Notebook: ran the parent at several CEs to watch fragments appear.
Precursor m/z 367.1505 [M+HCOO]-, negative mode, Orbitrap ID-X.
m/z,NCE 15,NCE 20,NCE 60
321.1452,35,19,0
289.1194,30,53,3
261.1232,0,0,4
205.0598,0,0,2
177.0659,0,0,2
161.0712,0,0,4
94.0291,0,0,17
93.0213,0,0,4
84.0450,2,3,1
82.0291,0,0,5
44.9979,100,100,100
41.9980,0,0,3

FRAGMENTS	321.1452 C16H21N2O5-, 289.1194 C15H17N2O4-, 94.0291 C5H4NO-, 44.9979 CHO2-
FORMULA	C16H22N2O5
SMILES	COC(=O)CCCNC(=O)c1ccnc(OC2CCOCC2)c1
